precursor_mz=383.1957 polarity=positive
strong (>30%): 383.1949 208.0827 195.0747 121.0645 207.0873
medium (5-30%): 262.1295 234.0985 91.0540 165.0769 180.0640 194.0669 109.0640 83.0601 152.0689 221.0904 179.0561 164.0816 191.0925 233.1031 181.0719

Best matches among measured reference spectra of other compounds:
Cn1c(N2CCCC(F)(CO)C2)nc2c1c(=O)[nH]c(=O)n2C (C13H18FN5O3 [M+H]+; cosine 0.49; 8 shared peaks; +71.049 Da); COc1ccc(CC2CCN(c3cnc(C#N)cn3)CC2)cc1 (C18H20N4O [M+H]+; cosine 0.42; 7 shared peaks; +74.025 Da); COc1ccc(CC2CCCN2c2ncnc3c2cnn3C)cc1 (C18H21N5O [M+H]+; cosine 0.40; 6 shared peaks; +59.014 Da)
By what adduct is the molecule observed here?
[M]+
Based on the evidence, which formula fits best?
C20H25N5O3
Composition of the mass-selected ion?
C20H25N5O3+
Assigned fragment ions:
262.1295 C12H16N5O2+; 234.0985 C10H12N5O2+; 208.0827 C8H10N5O2+; 207.0873 C9H11N4O2+; 195.0747 C7H9N5O2+; 180.0640 C7H8N4O2+; 121.0645 C8H9O+; 91.0540 C7H7+
Which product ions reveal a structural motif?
91.0540 = benzyl/tropylium
Give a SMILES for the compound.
COc1ccccc1CC1CCN(c2nc3c(c(=O)[nH]c(=O)n3C)n2C)CC1
Instrument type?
Orbitrap ID-X
Collision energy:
stepped or merged NCE 20/45/60
